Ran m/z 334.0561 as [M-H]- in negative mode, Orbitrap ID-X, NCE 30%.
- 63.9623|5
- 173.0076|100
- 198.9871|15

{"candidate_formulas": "C16H14FNO4S (+1.8 ppm), C9H22NO6PS2 (+2.3 ppm), C12H19ClN3O2PS (+2.9 ppm), C11H10ClN9O2 (-3.6 ppm), C8H19ClN3O7P (-4.6 ppm); 43 CHNOPSFCl formulas within 5 ppm", "formula": "C16H14FNO4S", "fragments": "198.9871 C8H4FO3S-, 173.0076 C7H6FO2S-, 63.9623 O2S-", "smiles": "O=S(=O)(CC(=O)Nc1cccc(C(C)=O)c1)c1ccc(F)cc1"}
